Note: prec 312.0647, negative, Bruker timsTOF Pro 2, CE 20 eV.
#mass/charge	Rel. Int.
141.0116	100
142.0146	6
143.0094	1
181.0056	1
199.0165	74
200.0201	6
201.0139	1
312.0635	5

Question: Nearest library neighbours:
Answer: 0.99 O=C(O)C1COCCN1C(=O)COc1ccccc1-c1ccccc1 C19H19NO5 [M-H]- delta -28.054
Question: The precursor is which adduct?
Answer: [M-H]-
Question: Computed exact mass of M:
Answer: 313.0717
Question: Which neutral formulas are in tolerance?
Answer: C13H16FN3OS2 (+0.3 ppm), C14H16ClNO5 (+0.9 ppm), C12H21ClFNOS2 (-5.5 ppm), C15H14F3NOS (-9.1 ppm), C9H13F6NO4 (-9.3 ppm); 61 CHNOPSFCl formulas within 10 ppm
Question: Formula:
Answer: C14H16ClNO5
Question: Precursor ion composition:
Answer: C14H15ClNO5-
Question: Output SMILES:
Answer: Cc1c(Cl)cccc1OCC(=O)N1CCOCC1C(=O)O
